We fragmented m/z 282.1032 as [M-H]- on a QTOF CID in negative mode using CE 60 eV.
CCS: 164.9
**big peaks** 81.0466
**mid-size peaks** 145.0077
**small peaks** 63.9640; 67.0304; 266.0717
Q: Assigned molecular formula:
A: C11H17N5O2S
Q: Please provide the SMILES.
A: CC(C)c1nn(C)cc1NS(=O)(=O)c1cn(C)cn1
